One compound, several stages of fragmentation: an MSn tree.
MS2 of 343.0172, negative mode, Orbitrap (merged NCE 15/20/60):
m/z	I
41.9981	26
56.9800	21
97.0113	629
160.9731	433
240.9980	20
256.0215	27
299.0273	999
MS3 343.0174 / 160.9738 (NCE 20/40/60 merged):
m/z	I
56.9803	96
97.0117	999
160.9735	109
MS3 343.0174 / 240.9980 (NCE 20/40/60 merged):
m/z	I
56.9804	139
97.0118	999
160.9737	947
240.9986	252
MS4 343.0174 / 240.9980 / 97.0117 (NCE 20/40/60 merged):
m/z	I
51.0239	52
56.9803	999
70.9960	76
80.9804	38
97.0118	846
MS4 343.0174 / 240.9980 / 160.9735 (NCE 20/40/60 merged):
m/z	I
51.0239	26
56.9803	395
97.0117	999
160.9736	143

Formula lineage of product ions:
C11H11N4O5S2-, minus C6H6N4O3 gives C5H5O2S2-
C11H11N4O5S2-, minus C3H4NO3 gives C8H7N3O2S2-, minus C3H2N3O2S gives C5H5S-
C11H11N4O5S2-, minus C3H4NO3 gives C8H7N3O2S2-, minus C3H2N3 gives C5H5O2S2-
Precursor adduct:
[M-H]-
Formula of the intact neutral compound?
C11H12N4O5S2
Predicted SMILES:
O=S(=O)(Nc1cnn(CC(N)=O)c1)c1cc(C)c(C(=O)O)s1
